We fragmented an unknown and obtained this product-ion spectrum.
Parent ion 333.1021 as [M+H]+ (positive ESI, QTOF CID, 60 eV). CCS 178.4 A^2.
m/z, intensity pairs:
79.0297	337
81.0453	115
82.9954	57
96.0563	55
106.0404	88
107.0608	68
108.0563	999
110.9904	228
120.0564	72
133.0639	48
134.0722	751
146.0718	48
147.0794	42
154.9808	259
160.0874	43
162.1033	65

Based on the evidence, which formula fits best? C15H16N4O3S. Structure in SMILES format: O=C(O)c1ccc(C(=O)NC2CCN(c3ncccn3)CC2)s1. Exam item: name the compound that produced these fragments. 5-{[1-(pyrimidin-2-yl)piperidin-4-yl]carbamoyl}thiophene-2-carboxylic acid.
